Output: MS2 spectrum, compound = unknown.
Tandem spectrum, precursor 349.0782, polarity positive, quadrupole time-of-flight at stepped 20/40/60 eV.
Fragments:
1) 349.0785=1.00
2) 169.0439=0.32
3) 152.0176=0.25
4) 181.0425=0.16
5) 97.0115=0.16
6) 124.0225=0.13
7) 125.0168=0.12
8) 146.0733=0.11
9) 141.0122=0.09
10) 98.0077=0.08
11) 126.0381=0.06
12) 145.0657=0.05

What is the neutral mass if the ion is [M+H]+? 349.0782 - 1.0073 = 348.0709 Da.
117 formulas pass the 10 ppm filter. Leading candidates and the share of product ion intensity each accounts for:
C10H8F4N8O2 +0.8 ppm, 100%
C10H17ClN8S2 +0.9 ppm, 100%
C15H16N4O2S2 -1.6 ppm, 100%
C17H17ClN2O2S +2.9 ppm, 100%
Candidates C17H17ClN2O2S and C10H8F4N8O2 share identical fragment coverage; final call C17H17ClN2O2S (+2.9 ppm, RDBE 10).
Assigned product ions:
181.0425 C8H9N2OS+, loss of C9H9ClO
169.0439 C7H9N2OS+, loss of C10H9ClO
152.0176 C7H6NOS+, loss of C10H12ClNO
141.0122 C5H5N2OS+, loss of C12H13ClO
125.0168 C5H5N2S+, loss of C12H13ClO2
124.0225 C6H6NS+, loss of C11H12ClNO2
98.0077 C4H4NS+, loss of C13H14ClNO2
Putative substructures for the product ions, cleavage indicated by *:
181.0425 *C(*)NC(=O)c1scnc1C1CC1
169.0439 *NC(=O)c1scnc1C1CC1
152.0176 *C(=O)c1scnc1C1CC1
124.0225 *c1scnc1C1CC1
Output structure O=C(NC1CCCOc2cc(Cl)ccc21)c1scnc1C1CC1, formula C17H17ClN2O2S.
